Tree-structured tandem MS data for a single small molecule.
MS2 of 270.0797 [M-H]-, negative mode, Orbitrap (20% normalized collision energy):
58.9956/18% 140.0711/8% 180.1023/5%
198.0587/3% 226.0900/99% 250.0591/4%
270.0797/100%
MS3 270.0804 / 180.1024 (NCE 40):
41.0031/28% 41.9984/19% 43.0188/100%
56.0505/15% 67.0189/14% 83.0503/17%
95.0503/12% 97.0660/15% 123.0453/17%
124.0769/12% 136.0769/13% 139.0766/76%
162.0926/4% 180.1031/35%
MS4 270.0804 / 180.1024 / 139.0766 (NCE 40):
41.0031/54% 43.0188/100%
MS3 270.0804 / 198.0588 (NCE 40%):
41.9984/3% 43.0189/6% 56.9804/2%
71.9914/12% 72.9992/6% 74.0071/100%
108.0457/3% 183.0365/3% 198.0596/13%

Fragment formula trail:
C12H16NO4S-, minus C2H2O2S gives C10H14NO2-, minus C2H3N gives C8H11O2-
C12H16NO4S-, minus C3H4O2 gives C9H12NO2S-
- Suggest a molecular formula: C12H17NO4S
- 2D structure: O=C(O)C1CC(NC(=O)C2CC3CCC2O3)CS1
